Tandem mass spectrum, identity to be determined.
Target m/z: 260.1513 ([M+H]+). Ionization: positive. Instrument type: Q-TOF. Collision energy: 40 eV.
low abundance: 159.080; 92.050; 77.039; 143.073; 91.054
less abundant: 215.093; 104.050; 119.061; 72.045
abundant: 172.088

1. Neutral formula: C13H17N5O
2. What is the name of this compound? 3,3-dimethyl-1-[2-(3-phenyl-1H-1,2,4-triazol-5-yl)ethyl]urea
3. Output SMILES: CN(C)C(=O)NCCc1nc(-c2ccccc2)n[nH]1
